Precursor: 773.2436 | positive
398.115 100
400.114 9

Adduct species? [2M+Na]+
Elemental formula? C18H21N3O4S
Instrument: Bruker timsTOF Pro 2
Collision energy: stepped 20/40/60 eV
Collision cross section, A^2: 277.3
